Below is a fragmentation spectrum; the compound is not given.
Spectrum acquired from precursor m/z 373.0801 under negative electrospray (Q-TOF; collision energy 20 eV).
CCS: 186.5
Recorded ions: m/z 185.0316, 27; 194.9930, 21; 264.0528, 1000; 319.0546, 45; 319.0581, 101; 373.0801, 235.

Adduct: [M-H]-
Precursor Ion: C14H13ClF3N6O-
Fragments: 264.0528 C10H10ClF3N3-
Formula: C14H14ClF3N6O
Groups: amide, pyridine, piperazine, trifluoromethyl, aryl chloride
Smiles: O=C(Cn1ccnn1)N1CCN(c2ncc(C(F)(F)F)cc2Cl)CC1
